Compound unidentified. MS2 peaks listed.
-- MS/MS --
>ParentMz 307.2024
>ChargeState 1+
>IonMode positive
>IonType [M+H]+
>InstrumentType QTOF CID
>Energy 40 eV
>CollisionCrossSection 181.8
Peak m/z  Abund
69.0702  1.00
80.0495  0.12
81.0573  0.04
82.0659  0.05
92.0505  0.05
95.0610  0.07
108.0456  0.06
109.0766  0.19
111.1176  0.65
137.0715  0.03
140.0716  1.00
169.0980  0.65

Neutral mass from [M+H]+: 307.2024 - 1.0073 = 306.1951 Da.
There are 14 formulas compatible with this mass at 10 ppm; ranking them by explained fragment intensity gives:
C17H26N2O3 +2.6 ppm, 100%
C10H26N8OS +0.3 ppm, 96%
C11H27N6O2P +5.9 ppm, 96%
C10H23FN8O2 +7.6 ppm, 96%
C12H27ClN6O +5.3 ppm, 87%
The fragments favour C17H26N2O3 (+2.6 ppm; RDBE 6).
Fragment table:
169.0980 C8H13N2O2+, loss of C9H14O
140.0716 C7H10NO2+, loss of C10H17NO
111.1176 C8H15+, loss of C9H12N2O3
109.0766 C6H9N2+, loss of C11H18O3
69.0702 C5H9+, loss of C12H18N2O3
Record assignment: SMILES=n1oc(COC)cc1C1CN(C(=O)C2CCCC(C)(C)C2)C1; formula=C17H26N2O3
